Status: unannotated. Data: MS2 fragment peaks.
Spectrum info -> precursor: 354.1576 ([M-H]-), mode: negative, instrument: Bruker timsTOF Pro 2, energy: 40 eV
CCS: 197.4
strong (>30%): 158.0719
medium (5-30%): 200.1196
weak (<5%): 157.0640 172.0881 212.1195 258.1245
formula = C18H21N5O3
smiles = Cc1noc(COCC(=O)Nc2cc(-c3ccccc3)nn2C(C)C)n1
